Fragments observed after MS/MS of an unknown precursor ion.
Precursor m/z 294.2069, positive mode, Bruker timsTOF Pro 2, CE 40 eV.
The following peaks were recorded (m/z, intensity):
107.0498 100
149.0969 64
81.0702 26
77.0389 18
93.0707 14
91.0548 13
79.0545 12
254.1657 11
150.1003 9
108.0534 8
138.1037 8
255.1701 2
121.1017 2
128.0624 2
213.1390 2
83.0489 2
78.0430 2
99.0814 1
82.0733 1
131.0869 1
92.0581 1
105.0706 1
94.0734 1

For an [M+H]+ ion, the uncharged species has mass 294.2069 - 1.0073 = 293.1996 Da.
With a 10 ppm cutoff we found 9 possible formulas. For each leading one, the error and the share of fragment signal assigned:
C10H27N7OS -0.5 ppm, 11%
C17H27NO3 +1.8 ppm, 87%
C11H28N5O2P +5.3 ppm, 12%
C15H24FN5 -6.7 ppm, 33%
m/z 107.0498 is explained by C17H27NO3 as C7H7O+; no subformula of C15H24FN5 matches it.
C17H27NO3 is favoured by the fragmentation data (+1.8 ppm; RDBE 5).
Explained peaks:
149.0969 C10H13O+, loss of C7H15NO2
107.0498 C7H7O+, loss of C10H21NO2
93.0707 C7H9+, loss of C10H19NO3
81.0702 C6H9+, loss of C11H19NO3
77.0389 C6H5+, loss of C11H23NO3; phenyl
Hence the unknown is CC(C)Oc1cccc(CNC2(CCO)CCOCC2)c1, corresponding to C17H27NO3.
